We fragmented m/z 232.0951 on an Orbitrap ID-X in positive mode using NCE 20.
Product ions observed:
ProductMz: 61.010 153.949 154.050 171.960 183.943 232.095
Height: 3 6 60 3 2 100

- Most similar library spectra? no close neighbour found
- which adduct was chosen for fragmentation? [M+Na]+
- Top-ranked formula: C11H15NO3
- Please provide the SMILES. CCOCCOc1ccccc1C(N)=O
- Substance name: Etosalamide
